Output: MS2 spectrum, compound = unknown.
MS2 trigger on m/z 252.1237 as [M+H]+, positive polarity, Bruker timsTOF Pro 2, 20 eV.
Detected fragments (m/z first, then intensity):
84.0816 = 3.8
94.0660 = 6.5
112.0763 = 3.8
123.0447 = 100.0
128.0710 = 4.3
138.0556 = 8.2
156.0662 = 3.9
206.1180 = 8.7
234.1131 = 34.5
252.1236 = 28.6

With [M+H]+ as the ion type, we get M = 252.1237 - 1.0073 = 251.1164.
Tolerance 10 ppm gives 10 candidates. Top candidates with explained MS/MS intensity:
C13H17NO4 +2.7 ppm, 100%
C8H18ClN5O2 +6.1 ppm, 34%
C7H18N5O3P +6.8 ppm, 38%
Fragment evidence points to C13H17NO4; deviation +2.7 ppm, 6 rings plus double bonds.
Top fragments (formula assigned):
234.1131 C13H16NO3+, loss of water (H2O)
206.1180 C12H16NO2+, loss of formic acid (or H2O + CO) (CH2O2)
156.0662 C7H10NO3+, loss of C6H8O
138.0556 C7H8NO2+, loss of C6H10O2
128.0710 C6H10NO2+, loss of C7H8O2
123.0447 C7H7O2+, loss of C6H11NO2
112.0763 C6H10NO+, loss of C7H8O3
94.0660 C6H8N+, loss of C7H10O4
84.0816 C5H10N+, loss of C8H8O4; tetrahydropyridinium (piperidine type)
Fragment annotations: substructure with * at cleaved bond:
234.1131 *C(=O)C1CCCN(C(=O)c2ccc(CC)o2)C1
206.1180 *C1CCCN(C(=O)c2ccc(CC)o2)C1
156.0662 *C(=O)N1CCCC(C(=O)O)C1
128.0710 *N1CCCC(C(=O)O)C1
So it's CCc1ccc(C(=O)N2CCCC(C(=O)O)C2)o1, which fits C13H17NO4.
